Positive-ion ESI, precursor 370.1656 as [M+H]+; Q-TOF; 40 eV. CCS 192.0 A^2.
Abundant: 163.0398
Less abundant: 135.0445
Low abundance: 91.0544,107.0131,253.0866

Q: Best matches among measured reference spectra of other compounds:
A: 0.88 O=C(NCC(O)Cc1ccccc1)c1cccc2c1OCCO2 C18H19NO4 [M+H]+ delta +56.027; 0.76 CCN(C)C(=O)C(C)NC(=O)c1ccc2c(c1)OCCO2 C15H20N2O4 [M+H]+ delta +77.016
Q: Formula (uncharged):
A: C21H23NO5
Q: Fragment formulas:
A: 163.0398 C9H7O3+; 135.0445 C8H7O2+; 107.0131 C6H3O2+
Q: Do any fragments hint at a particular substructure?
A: 91.0544 = benzyl/tropylium
Q: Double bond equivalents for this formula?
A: 11
Q: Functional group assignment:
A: ester; amide; benzene ring
Q: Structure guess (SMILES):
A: CC(C)N(Cc1ccccc1)C(=O)COC(=O)c1ccc2c(c1)OCCO2
